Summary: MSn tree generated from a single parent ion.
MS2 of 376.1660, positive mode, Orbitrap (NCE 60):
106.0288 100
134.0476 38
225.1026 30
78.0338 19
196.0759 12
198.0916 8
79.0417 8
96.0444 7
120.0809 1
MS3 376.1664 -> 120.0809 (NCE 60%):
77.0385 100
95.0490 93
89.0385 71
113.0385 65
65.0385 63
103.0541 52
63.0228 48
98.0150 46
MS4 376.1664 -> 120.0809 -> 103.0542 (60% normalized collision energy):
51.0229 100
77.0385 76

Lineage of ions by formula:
C22H22N3O3+ -(C14H12N2O3)-> C8H10N+ -(H3N)-> C8H7+
{"adduct": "[M+H]+", "formula": "C22H21N3O3", "smiles": "COc1ccc(NC(=O)C(Cc2ccccc2)NC(=O)c2cccnc2)cc1"}
